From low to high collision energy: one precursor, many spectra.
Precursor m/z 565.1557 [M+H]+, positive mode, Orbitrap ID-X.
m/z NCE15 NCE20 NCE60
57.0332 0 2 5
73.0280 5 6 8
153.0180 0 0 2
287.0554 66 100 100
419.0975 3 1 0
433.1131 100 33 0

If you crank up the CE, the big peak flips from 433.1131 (C21H21O10+) to 287.0554 (C15H11O6+).
1. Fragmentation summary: 433.1131 C21H21O10+, 287.0554 C15H11O6+
2. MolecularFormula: C26H28O14
3. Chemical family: Flavonoids / Flavonoid glycosides
4. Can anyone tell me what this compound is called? Kaenpferol 3-xyloside 7-rhamnoside
5. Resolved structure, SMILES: CC1OC(Oc2cc(O)c3c(=O)c(OC4OCC(O)C(O)C4O)c(-c4ccc(O)cc4)oc3c2)C(O)C(O)C1O
6. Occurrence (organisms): Vicia faba, Lotus tenuis, Lotus hirsutus and 1 more
